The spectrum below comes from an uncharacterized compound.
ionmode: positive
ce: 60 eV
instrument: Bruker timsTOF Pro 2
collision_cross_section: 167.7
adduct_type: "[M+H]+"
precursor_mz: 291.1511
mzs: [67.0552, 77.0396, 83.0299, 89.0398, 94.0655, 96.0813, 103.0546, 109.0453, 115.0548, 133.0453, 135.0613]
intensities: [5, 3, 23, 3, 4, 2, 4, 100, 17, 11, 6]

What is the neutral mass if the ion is [M+H]+? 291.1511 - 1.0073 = 290.1438 Da.
Note: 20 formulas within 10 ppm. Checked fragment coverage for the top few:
C9H19FN8S +0.3 ppm, 84%
C16H19FN2O2 +2.6 ppm, 100%
C16H22N2OS -5.0 ppm, 84%
C11H17F3N6 -9.8 ppm, 84%
Going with C16H19FN2O2 here - most fragments fit it, +2.6 ppm off, RDBE 8.
Which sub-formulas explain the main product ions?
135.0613 C9H8F+, loss of C7H12N2O2
133.0453 C9H6F+, loss of C7H14N2O2
109.0453 C7H6F+, loss of C9H14N2O2; fluorobenzyl
103.0546 C8H7+, loss of C8H13FN2O2
94.0655 C6H8N+, loss of C10H12FNO2
67.0552 C5H7+, loss of C11H13FN2O2
Name: 1-cyano-N-[1-(4-fluorophenyl)-3-hydroxypropan-2-yl]cyclopentane-1-carboxamide; Formula: C16H19FN2O2; SMILES: C(#N)C1(C(=O)NC(CO)Cc2ccc(F)cc2)CCCC1
